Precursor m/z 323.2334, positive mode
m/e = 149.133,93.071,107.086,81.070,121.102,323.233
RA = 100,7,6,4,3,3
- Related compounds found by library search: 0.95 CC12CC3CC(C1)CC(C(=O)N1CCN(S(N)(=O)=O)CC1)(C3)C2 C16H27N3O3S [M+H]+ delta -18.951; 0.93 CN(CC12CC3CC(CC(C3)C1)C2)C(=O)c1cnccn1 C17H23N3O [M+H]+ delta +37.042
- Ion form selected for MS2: [M+H]+
- Formula: C18H30N2O3
- What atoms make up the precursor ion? C18H31N2O3+
- Number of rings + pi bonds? 5
- functional_groups: urea
- Compound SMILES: CN(CC12CC3CC(CC(C3)C1)C2)C(=O)NCC1COCCO1
- Which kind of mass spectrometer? Bruker timsTOF Pro 2
- Which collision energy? 40 eV
- CCS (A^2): 181.1
